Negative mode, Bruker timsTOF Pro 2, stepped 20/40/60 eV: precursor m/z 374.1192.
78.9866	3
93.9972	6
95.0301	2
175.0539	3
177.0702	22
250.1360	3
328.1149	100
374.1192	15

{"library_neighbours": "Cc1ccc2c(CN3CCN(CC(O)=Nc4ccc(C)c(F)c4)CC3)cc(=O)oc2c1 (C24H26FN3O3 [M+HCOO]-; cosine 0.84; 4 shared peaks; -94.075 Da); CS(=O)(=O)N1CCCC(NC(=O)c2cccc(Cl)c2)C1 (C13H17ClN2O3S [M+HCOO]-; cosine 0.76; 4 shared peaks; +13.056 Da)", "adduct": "[M+HCOO]-", "neutral_mass": "329.1209", "formula": "C14H20FN3O3S", "precursor_ion": "C15H21FN3O5S-", "fragments": "328.1149 C14H19FN3O3S-, 250.1360 C13H17FN3O-, 177.0702 C6H13N2O2S-, 175.0539 C6H11N2O2S-, 93.9972 CH4NO2S-", "neutral_losses": "CH2O2 (formic acid from the adduct) to 328.1149", "groups": "sulfonamide; urea; benzene ring; pyrrolidine; aryl fluoride", "smiles": "CS(=O)(=O)N1CCC(CNC(=O)NCc2ccc(F)cc2)C1"}
